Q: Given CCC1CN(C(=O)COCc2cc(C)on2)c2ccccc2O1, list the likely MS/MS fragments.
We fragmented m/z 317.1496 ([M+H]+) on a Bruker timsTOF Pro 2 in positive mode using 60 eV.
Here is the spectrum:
77.0399 <7.7> 79.0553 <6.5> 94.0659 <17.2> 96.0455 <100.0> 106.0663 <14.5> 107.0504 <9.8> 118.0662 <7.9> 120.0453 <21.3> 122.0609 <24.6> 133.0534 <6.0> 134.0608 <18.7> 146.0607 <8.1> 147.0685 <8.3> 148.0769 <9.0> 160.0772 <8.3> 176.1078 <12.9>
Collision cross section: 174.4
